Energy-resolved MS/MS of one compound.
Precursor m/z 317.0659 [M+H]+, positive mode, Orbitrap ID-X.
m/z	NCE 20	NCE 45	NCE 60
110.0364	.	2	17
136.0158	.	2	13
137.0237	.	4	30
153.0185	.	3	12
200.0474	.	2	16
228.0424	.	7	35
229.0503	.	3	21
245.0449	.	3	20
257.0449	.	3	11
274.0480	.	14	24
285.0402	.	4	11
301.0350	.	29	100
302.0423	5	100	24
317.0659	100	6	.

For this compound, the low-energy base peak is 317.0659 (C16H13O7+) and the high-energy base peak is 301.0350 (C15H9O7+).
Formula	C16H12O7
Np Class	Shikimates and Phenylpropanoids > Flavonoids
Smiles	COc1c(-c2ccc(O)c(O)c2)oc2cc(O)cc(O)c2c1=O
Name	3-O-Methylquercetin
Main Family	Asteraceae
